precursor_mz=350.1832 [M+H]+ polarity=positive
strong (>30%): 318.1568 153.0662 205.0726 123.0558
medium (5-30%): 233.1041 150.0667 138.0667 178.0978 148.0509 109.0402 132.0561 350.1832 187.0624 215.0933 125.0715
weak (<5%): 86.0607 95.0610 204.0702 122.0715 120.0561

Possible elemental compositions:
C16H23N5O4 (+2.6 ppm), C16H31NO3S2 (+4.0 ppm), C14H20FN9O (-4.5 ppm), C11H23F4N5O3 (+6.4 ppm); 35 CHNOPSFCl formulas within 10 ppm
Candidate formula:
C16H23N5O4
Connectivity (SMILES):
O=C(NC1COCC1Oc1cnn(CC)c1)c1cn(C)nc1COC
Instrument:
Bruker timsTOF Pro 2
Energy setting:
stepped 20/40/60 eV
Collision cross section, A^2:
181.8
